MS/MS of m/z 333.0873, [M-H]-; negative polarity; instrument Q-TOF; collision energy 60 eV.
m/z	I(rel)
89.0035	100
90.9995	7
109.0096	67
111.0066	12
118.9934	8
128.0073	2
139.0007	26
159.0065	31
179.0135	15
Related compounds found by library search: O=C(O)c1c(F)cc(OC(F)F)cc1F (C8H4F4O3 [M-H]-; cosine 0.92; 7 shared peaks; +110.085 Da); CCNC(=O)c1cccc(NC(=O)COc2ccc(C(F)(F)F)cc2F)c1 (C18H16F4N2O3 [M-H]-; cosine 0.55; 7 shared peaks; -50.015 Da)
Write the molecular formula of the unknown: C14H14F4N2O3
Annotated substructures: amide; lactam; benzene ring; aryl fluoride
Structure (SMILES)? O=C1CCCC(CNC(=O)c2c(F)cc(OC(F)F)cc2F)N1
